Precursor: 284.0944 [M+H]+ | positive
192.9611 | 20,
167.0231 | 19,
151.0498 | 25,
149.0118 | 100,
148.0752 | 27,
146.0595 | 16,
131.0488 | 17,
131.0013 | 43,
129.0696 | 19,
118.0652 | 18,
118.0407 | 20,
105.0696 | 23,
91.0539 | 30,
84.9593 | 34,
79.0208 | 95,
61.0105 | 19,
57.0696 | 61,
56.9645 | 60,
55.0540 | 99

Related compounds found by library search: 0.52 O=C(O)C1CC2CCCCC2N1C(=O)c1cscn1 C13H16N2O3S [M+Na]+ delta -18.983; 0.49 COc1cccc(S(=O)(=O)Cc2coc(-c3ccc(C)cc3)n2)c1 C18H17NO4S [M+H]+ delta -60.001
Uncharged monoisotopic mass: 283.0878
Chemical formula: C13H17NO4S
MS2 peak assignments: 148.0752 C9H10NO+; 91.0539 C7H7+; 79.0208 C2H7OS+; 57.0696 C4H9+; 55.0540 C4H7+
2D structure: O=C(O)c1cccc(CCNS(=O)(=O)CC2CC2)c1
Instrument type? Orbitrap ID-X
Energy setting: NCE 45%
